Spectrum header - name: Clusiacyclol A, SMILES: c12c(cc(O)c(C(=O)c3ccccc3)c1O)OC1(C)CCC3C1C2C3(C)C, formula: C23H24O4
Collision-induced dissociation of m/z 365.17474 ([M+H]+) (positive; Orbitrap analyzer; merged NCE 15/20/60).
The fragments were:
[79.05394,0.11] C6H7+,[81.06954,0.79] C6H9+,[95.04881,0.03] C6H7O+,[105.03323,0.15] C7H5O+,[165.01822,0.18],[179.03407,0.08],[207.06516,0.12],[257.08093,0.04] C15H13O4+,[285.11264,1.00] C17H17O4+,[365.17545,0.09] C23H25O4+
